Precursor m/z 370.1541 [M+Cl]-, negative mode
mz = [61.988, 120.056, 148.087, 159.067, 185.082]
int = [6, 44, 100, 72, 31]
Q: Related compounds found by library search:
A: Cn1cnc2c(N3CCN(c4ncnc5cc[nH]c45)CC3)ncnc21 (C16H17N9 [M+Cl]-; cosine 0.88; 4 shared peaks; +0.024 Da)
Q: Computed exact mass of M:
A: 335.1858
Q: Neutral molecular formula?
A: C18H21N7
Q: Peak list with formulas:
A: 185.082 C10H9N4-; 159.067 C8H7N4-; 148.087 C8H10N3-; 120.056 C6H6N3-
Q: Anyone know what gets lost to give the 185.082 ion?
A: C8H12ClN3
Q: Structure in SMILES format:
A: c1nc(C2CCC2)cc(N2CCN(c3ncnc4cc[nH]c34)CC2)n1
Q: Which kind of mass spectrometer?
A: Orbitrap ID-X
Q: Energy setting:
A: NCE 60
